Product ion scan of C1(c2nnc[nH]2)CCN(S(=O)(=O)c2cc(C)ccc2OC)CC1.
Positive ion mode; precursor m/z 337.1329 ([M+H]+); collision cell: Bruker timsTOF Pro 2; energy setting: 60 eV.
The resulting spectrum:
MZ	65.039	70.041	77.039	80.051	82.066	83.049	91.055	93.071	94.042	96.056	105.034	106.042	107.049	109.065	110.072	122.072	123.067	124.075	137.083	151.099
I(rel)	4	5	28	2	17	2	100	3	2	25	5	4	5	5	5	2	4	3	5	4
